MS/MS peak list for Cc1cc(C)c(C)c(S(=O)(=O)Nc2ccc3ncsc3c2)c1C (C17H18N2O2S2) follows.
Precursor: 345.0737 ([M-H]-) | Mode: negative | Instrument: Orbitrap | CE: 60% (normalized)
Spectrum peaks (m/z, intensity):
m/z        相対強度 [%]
---------------------
57.975     6
115.030    2
147.002    10
148.010    100
149.018    6
149.097    2
191.040    3
281.112    3
